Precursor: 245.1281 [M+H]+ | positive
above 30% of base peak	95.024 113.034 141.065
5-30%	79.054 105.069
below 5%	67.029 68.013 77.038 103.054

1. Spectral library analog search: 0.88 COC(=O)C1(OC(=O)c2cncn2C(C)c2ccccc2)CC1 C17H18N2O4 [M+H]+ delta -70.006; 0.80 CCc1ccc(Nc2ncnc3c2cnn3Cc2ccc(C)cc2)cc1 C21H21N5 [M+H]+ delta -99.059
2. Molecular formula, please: C14H16N2O2
3. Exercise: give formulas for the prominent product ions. 141.065 C6H9N2O2+; 113.034 C4H5N2O2+; 105.069 C8H9+; 95.024 C4H3N2O+; 79.054 C6H7+
4. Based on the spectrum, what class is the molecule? Organoheterocyclic compounds > Azoles > Imidazoles
5. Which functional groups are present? ester; benzene ring; imidazole
6. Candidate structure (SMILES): CCOC(=O)c1cncn1C(C)c1ccccc1
7. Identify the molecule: Etomidate
8. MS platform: Orbitrap ID-X
9. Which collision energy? merged NCE 15/20/60
